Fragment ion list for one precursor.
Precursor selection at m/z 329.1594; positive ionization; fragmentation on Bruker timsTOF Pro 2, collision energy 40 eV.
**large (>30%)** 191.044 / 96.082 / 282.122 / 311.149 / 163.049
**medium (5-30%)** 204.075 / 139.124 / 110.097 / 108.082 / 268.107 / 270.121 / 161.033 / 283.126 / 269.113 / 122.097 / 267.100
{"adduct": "[M+H]+", "neutral_mass": "328.1511", "precursor_ion": "C15H20F3N4O+", "fragments": "282.122 C14H15F3N3+; 191.044 C7H6F3N2O+; 96.082 C6H10N+", "formula": "C15H19F3N4O", "rdbe": "7", "groups": "amide; secondary amine; pyrrolidine; pyrimidine; trifluoromethyl", "smiles": "Cc1cc(C(F)(F)F)nc(C(=O)N2CC3(C)CNCC3(C)C2)n1", "name": "2-[(3aR,6aS)-3a,6a-dimethyl-octahydropyrrolo[3,4-c]pyrrole-2-carbonyl]-4-methyl-6-(trifluoromethyl)pyrimidine"}
